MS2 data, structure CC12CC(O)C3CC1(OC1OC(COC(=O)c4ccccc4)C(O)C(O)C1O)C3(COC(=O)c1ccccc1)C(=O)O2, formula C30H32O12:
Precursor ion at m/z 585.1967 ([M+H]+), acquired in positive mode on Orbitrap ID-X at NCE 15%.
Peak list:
105.033 (999), 123.044 (37), 127.039 (52), 145.049 (33), 151.075 (93), 179.070 (36), 197.081 (787), 231.065 (49), 249.076 (238), 267.086 (470), 301.107 (342), 319.118 (888)
